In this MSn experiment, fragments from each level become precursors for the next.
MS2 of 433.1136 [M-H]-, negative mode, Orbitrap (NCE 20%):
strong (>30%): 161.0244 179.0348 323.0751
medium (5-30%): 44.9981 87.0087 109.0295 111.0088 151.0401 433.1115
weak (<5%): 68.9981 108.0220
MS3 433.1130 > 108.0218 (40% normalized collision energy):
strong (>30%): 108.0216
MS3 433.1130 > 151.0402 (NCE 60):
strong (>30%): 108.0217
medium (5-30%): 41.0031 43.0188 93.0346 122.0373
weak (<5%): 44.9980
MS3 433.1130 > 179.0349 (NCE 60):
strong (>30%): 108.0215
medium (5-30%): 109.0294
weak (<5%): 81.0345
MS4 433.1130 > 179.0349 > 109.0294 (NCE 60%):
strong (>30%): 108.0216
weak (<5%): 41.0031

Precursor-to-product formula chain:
C21H21O10- -(C15H17O8)-> C6H4O2-
C21H21O10- -(C13H14O7)-> C8H7O3-
C21H21O10- -(C12H14O6)-> C9H7O4- -(C3H2O2)-> C6H5O2-
1. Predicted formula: C21H22O10
2. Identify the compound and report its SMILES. O=C1C=CC(O)(C=CC(=O)OCC2OC(Oc3ccc(O)cc3)C(O)C(O)C2O)C=C1
3. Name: Robustaside D
